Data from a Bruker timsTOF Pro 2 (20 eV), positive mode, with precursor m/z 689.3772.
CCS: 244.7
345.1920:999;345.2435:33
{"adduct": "[2M+H]+", "formula": "C18H24N4O3"}
